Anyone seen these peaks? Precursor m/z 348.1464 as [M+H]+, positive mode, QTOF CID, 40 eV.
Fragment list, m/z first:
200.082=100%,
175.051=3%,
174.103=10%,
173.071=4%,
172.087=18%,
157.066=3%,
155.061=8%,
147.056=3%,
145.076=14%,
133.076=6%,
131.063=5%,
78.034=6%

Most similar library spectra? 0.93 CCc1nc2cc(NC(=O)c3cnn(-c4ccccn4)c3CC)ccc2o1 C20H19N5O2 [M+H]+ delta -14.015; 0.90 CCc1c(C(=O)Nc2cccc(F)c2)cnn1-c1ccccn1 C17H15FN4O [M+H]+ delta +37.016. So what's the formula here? C19H17N5O2. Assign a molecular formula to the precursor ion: C19H18N5O2+. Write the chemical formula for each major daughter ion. 200.082 C11H10N3O+, 174.103 C10H12N3+, 172.087 C10H10N3+, 155.061 C10H7N2+, 147.056 C8H7N2O+, 133.076 C8H9N2+, 131.063 C8H7N2+, 78.034 C5H4N+. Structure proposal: CCc1c(C(=O)Nc2ccc3nc(C)oc3c2)cnn1-c1ccccn1. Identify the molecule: 5-ethyl-N-(2-methyl-1,3-benzoxazol-6-yl)-1-(pyridin-2-yl)-1H-pyrazole-4-carboxamide.
